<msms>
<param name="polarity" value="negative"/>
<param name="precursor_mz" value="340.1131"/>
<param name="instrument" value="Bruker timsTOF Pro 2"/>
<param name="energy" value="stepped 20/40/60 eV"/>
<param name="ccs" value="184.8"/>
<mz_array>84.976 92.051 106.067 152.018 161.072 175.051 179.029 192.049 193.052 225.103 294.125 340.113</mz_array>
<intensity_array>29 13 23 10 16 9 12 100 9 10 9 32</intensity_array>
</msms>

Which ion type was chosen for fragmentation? [M-H]-. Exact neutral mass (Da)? 341.1198. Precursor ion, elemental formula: C18H18N3O2S-. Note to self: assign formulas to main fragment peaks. 192.049 C10H10NOS-, 106.067 C7H8N-, 84.976 C3HOS-. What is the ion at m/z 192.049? C10H10NOS-. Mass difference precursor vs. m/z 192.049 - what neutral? C8H8N2O. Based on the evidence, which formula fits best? C18H19N3O2S. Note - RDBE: 11. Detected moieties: amide; thioether; benzene ring; pyridine. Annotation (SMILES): Cc1cccc(NC(=O)C2CSCN2C(=O)c2ccc(C)nc2)c1.
